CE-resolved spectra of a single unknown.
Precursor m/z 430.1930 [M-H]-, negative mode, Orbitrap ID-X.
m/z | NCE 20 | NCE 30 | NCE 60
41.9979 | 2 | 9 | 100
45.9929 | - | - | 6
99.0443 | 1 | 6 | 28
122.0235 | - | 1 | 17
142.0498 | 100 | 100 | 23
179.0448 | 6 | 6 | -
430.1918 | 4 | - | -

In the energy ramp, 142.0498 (C6H8NO3-) starts as the base peak and 41.9979 (CNO-) ends as it.
{"fragments": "142.0498 C6H8NO3-, 41.9979 CNO-", "formula": "C23H27F2N3O3", "name": "N-({4-[bis(4-fluorophenyl)methyl]piperazin-1-yl}carbonyl)-L-valine", "smiles": "OC(=O)C(NC(=O)N1CCN(C(c2ccc(F)cc2)c2ccc(F)cc2)CC1)C(C)C"}
